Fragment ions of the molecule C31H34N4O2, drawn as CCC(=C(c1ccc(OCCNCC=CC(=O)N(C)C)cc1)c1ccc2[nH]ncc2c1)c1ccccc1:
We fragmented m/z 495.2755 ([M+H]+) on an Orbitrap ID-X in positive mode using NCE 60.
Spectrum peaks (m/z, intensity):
strong (>30%): 82.0648 [C5H8N+] 84.0806 [C5H10N+] 110.0598 [C6H8NO+] 112.0754 [C6H10NO+] 129.0694 [C10H9+] 169.0759 [C11H9N2+]
medium (5-30%): 232.0994 [C16H12N2+]
